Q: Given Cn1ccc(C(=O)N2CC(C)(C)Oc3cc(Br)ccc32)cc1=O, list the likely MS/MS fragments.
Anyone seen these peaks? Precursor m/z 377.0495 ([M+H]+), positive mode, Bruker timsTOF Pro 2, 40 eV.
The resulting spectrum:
over 30%: 108.0449 [C6H6NO+],109.0528 [C6H7NO+],136.0401 [C7H6NO2+],162.0917 [C10H12NO+],297.1238 [C17H17N2O3+],377.0502 [C17H18BrN2O3+]
5 to 30%: 242.0686 [C13H10N2O3+],293.9998 [C12H11BrN2O2+]
Collision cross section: 182.4
